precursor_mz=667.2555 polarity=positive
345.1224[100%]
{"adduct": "[2M+Na]+", "formula": "C16H19FN2O4", "fragments": "345.1224 C16H19FN2NaO4+", "instrument": "Bruker timsTOF Pro 2", "collision_energy": "stepped 20/40/60 eV", "ccs": "243.1"}
